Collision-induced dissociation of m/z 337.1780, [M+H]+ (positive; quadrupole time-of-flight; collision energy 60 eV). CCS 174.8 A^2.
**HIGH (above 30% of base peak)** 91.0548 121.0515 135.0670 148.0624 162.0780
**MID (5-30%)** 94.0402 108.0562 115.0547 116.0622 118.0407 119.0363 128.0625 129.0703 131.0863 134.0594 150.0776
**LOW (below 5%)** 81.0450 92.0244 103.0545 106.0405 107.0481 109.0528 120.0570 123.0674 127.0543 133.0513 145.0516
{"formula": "C18H20N6O", "diagnostic_ions": "91.0548 = benzyl/tropylium", "groups": "amide; benzene ring; imidazole; pyrimidine", "smiles": "CN(CC(=O)NCC1CC1c1ccccc1)c1ncnc2nc[nH]c12"}
